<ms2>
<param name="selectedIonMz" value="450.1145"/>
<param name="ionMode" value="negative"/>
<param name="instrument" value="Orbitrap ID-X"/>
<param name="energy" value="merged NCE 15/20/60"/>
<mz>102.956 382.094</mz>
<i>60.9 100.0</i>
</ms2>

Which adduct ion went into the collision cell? [M+Cl]-
Candidate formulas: C18H21F4N5S (-0.7 ppm), C17H26ClN5O3S (+1.5 ppm), C13H24F3N7OS2 (+3.6 ppm), C16H28Cl2F5NO (-4.1 ppm); 75 CHNOPSFCl formulas within 5 ppm
Suggest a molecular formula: C17H26ClN5O3S
Precursor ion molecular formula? C17H26Cl2N5O3S-
Compound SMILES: CN(c1ncc(Cl)cn1)C1CCN(C(=O)C2CCN(S(C)(=O)=O)CC2)CC1
